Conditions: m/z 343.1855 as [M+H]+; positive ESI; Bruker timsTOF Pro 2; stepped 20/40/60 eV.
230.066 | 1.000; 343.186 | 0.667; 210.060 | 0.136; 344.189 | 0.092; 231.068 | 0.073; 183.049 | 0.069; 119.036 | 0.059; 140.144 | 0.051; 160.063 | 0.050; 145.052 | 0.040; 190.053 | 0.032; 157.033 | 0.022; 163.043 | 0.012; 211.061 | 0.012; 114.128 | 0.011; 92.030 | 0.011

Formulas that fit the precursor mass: C15H21F3N6 (+0.7 ppm), C14H25F3N2O4 (+4.6 ppm), C14H29Cl2FN4 (+8.5 ppm), C12H25F3N6S (-9.1 ppm); 45 CHNOPSFCl formulas within 10 ppm. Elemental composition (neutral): C15H21F3N6. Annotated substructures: tertiary amine; piperidine; imidazole; pyrimidine; trifluoromethyl. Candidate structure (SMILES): CCC1CCCCN1CCNc1nc(C(F)(F)F)nc2[nH]cnc12.
